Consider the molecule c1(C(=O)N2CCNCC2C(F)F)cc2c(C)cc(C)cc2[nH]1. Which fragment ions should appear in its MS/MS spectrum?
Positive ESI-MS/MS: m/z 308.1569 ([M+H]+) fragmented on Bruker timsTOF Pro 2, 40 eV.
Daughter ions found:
DOMINANT (above 30% of base peak) | 172.0765 / 144.0813 / 117.0704
